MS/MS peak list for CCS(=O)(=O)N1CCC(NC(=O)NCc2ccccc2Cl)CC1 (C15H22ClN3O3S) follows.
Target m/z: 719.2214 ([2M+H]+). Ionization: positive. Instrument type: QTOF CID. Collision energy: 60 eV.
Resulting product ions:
176.075 100
122.027 22
125.015 18
142.042 17
84.082 4
